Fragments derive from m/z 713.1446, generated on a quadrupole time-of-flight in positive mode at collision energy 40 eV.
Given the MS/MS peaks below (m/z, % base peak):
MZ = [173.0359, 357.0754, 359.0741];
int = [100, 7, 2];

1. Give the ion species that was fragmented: [2M+H]+
2. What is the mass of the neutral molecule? 356.0676
3. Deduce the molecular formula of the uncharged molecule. C17H13ClN4O3
4. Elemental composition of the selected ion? C34H27Cl2N8O6+
